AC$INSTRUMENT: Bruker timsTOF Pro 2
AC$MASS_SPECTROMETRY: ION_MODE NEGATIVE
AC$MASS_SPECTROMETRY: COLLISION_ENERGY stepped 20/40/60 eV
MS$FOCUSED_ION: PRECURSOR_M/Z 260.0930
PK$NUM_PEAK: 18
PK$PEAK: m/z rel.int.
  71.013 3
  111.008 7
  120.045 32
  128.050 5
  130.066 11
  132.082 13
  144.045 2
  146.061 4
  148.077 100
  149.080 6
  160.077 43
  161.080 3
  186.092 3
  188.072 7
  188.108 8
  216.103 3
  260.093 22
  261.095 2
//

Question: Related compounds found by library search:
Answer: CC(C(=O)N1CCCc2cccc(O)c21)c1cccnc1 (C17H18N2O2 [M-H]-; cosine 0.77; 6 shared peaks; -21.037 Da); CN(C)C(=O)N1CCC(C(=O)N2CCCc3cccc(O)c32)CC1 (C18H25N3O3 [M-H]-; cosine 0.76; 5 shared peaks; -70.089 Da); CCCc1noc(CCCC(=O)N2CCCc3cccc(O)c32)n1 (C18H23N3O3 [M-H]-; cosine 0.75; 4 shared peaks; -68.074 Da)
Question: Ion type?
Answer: [M-H]-
Question: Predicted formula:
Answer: C14H15NO4
Question: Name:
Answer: rac-(1R,2R)-2-(8-hydroxy-1,2,3,4-tetrahydroquinoline-1-carbonyl)cyclopropane-1-carboxylic acid
Question: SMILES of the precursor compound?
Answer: O=C(O)C1CC1C(=O)N1CCCc2cccc(O)c21
